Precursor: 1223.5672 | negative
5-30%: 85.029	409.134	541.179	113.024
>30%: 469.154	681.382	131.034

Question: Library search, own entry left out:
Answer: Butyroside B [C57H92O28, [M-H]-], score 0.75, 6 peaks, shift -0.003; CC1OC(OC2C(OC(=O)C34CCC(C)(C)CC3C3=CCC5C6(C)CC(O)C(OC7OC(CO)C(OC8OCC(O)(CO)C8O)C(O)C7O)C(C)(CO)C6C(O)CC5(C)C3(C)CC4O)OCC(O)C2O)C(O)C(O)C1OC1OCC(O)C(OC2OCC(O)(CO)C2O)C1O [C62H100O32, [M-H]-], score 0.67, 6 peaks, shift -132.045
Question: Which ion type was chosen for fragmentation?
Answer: [M-H]-
Question: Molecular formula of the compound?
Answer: C57H92O28
Question: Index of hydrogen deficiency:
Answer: 12
Question: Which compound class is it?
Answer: Prenol lipids / Terpene glycosides
Question: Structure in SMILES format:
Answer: CC1OC(OC2C(OC(=O)C34CCC(C)(C)CC3C3=CCC5C6(C)CC(O)C(OC7OC(CO)C(O)C(O)C7O)C(CO)(CO)C6CCC5(C)C3(C)CC4O)OCC(O)C2O)C(O)C(O)C1OC1OCC(O)C(OC2OCC(O)(CO)C2O)C1O
Question: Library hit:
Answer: Platycodin D
Question: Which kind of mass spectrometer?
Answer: Orbitrap ID-X, MSn scans merged into one pseudo-MS2
Question: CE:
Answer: merged NCE 20/30/40/60
